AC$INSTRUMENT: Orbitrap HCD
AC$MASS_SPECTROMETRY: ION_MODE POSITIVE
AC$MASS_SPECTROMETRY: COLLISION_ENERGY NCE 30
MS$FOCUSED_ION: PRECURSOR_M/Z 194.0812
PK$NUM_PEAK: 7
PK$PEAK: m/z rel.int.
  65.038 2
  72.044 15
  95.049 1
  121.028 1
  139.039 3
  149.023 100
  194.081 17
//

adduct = [M+H]+
formula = C10H11NO3
smiles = CN(C)C(=O)c1ccc(C(=O)O)cc1
